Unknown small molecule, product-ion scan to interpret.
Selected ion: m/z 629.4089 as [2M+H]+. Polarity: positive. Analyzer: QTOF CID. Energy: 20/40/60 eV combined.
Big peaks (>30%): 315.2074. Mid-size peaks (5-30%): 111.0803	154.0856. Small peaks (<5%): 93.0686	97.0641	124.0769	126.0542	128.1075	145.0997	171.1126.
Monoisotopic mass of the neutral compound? 314.1994. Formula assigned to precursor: C38H53N4O4+. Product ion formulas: 315.2074 C19H27N2O2+, 154.0856 C8H12NO2+, 126.0542 C6H8NO2+, 111.0803 C7H11O+, 93.0686 C7H9+. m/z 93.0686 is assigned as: C7H9+. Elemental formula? C19H26N2O2. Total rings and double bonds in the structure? 8. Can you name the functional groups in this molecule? urea, benzene ring, pyrrolidine. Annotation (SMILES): Cc1ccccc1C1(CNC(=O)N2CCC3(CCOC3)C2)CC1.
